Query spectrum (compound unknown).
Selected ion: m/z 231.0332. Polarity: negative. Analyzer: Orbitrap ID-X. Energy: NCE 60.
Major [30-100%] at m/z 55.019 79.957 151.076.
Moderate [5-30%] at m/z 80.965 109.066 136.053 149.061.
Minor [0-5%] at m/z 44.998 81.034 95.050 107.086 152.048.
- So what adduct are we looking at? [M-H]-
- Neutral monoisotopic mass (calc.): 232.0405
- Precursor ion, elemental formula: C9H11O5S-
- Which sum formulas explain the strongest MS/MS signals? 151.076 C9H11O2-, 80.965 HO3S-, 79.957 O3S-
- What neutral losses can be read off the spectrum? O3S (sulfur trioxide) to 151.076
- Do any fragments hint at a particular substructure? 79.957 = SO3 radical anion
- What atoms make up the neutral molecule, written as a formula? C9H12O5S
- What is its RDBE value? 4
- Enter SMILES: c1(C)c(OS(=O)(=O)O)cc(C)c(C)c1O
